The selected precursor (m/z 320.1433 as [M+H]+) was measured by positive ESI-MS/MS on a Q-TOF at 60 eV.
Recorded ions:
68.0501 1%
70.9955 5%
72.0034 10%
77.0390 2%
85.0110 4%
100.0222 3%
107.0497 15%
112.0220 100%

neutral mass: 319.1354
diagnostic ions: 107.0497 = hydroxybenzyl
formula: C16H21N3O2S
rdbe: 8
groups: phenol, urea, benzene ring, thiazole
smiles: CC(CCc1ccc(O)cc1)NC(=O)NCc1nc(C)cs1
